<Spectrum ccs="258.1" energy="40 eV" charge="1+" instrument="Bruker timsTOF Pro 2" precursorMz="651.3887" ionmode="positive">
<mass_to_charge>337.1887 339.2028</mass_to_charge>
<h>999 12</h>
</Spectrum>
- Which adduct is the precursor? [2M+Na]+
- What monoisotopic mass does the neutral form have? 314.1994
- Give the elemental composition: C19H26N2O2
